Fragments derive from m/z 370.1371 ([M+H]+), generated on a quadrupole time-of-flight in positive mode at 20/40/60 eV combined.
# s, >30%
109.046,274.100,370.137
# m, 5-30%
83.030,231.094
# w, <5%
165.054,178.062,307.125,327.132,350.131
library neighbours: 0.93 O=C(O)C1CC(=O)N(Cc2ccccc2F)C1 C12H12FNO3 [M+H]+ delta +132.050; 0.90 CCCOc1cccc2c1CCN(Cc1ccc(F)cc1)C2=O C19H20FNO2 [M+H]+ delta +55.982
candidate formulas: C20H17F2N3O2 (+2.5 ppm), C15H18ClF2N7 (+4.9 ppm), C11H23ClF3N3O5 (+5.4 ppm); 96 CHNOPSFCl formulas within 10 ppm
formula: C20H17F2N3O2
fragments: 327.132 C19H17F2N2O+; 274.100 C14H13FN3O2+; 178.062 C8H8N3O2+
smiles: CN1C(=O)NC(c2ccc(F)cc2)C2=C1CN(Cc1ccc(F)cc1)C2=O
